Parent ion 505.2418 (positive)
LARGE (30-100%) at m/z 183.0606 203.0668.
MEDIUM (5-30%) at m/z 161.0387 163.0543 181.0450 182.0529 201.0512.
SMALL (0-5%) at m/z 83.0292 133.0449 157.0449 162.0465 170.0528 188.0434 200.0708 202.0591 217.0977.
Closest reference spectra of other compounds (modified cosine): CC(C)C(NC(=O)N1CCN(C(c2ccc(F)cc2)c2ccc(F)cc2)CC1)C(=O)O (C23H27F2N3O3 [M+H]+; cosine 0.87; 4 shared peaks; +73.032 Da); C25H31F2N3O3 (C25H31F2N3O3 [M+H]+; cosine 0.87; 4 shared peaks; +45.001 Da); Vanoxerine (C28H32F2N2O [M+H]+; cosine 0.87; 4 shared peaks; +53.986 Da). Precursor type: [M+H]+. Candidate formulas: C17H33F4N8O3P (-0.8 ppm), C29H30F2N4O2 (+1.7 ppm), C28H34F2O6 (+4.3 ppm); 128 CHNOPSFCl formulas within 5 ppm. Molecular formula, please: C29H30F2N4O2. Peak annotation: 203.0668 C13H9F2+, 202.0591 C13H8F2+, 201.0512 C13H7F2+, 200.0708 C12H10NO2+, 183.0606 C13H8F+, 181.0450 C13H6F+, 163.0543 C13H7+, 161.0387 C13H5+. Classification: Benzene and substituted derivatives / Diphenylmethanes. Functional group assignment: amide, primary amine, tertiary amine, benzene ring, piperazine, aryl fluoride. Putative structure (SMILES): NC(CC(=O)N1CCN(C(c2ccc(F)cc2)c2ccc(F)cc2)CC1)C(=O)N1Cc2ccccc2C1. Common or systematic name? 1G244. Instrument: Orbitrap ID-X, MSn scans merged into one pseudo-MS2. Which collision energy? merged NCE 20/30/40/60.
